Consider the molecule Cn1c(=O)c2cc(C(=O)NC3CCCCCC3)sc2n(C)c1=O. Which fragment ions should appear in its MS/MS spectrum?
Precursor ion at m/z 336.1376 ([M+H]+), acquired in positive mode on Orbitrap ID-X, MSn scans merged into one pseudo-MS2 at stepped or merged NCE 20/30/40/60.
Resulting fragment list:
```
55.0541, 36 = C4H7+
66.0337, 90 = C4H4N+
110.0058, 40
138.0008, 59
165.9957, 68 = C7H4NO2S+
223.0173, 88 = C9H7N2O3S+
240.0437, 100 = C9H10N3O3S+
336.1367, 81 = C16H22N3O3S+
```
